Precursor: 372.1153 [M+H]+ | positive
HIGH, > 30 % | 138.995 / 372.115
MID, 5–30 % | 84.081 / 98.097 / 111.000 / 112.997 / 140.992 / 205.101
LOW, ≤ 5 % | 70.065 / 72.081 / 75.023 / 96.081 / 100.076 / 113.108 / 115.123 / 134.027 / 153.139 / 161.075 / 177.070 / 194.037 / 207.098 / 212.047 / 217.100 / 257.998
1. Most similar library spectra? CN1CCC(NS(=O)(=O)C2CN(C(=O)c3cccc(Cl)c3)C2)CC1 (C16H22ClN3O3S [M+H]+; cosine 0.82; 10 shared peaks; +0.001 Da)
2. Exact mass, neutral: 371.1070
3. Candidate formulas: C16H22ClN3O3S (+2.6 ppm), C14H13N9O4 (-2.8 ppm), C10H22Cl2F3N5O2 (-6.0 ppm), C14H21ClF3N3OS (+9.2 ppm); 113 CHNOPSFCl formulas within 10 ppm
4. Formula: C16H22ClN3O3S
5. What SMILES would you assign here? O=C(c1cccc(Cl)c1)N1CC(S(=O)(=O)NCCN2CCCC2)C1
6. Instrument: Bruker timsTOF Pro 2
7. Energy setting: 20/40/60 eV combined
8. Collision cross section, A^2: 181.7
